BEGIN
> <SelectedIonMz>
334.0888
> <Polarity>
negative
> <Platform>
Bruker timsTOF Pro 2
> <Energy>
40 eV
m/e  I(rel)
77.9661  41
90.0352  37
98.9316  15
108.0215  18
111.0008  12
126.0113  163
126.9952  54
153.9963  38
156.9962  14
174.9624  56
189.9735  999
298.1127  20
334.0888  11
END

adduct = [M-H]-
candidate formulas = C14H22ClNO4S (+0.8 ppm), C12H18FN3O5S (+2.9 ppm), C15H15ClFN5O (+3.5 ppm), C8H23ClN5O3PS (+3.9 ppm), C9H22NO10P (-6.1 ppm); 75 CHNOPSFCl formulas within 10 ppm
formula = C14H22ClNO4S
precursor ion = C14H21ClNO4S-
groups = alcohol; sulfonamide; benzene ring; aryl chloride
smiles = OCC(CC(O)C(C)(C)C)NS(=O)(=O)c1ccccc1Cl
name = 2-chloro-N-(1,4-dihydroxy-5,5-dimethylhexan-2-yl)benzene-1-sulfonamide
